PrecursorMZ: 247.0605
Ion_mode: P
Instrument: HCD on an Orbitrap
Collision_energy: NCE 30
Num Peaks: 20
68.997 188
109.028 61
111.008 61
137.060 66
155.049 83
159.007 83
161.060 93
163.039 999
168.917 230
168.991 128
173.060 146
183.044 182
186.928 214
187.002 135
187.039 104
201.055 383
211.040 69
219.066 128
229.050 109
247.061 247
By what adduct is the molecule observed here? [M+H]+
Determine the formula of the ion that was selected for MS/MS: C13H11O5+
For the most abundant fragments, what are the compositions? 219.066 C12H11O4+, 201.055 C12H9O3+, 183.044 C12H7O2+
Neutral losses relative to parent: CO (carbon monoxide) to 219.066
Elemental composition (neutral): C13H10O5
Metabolite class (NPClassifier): Shikimates and Phenylpropanoids > Styrylpyrones > Kavalactones and derivatives
What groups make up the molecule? phenol, benzene ring
2D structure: O=c1cc(O)cc(C=Cc2ccc(O)c(O)c2)o1
Any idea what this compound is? hispidin
Family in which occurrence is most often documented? Hymenochaetaceae
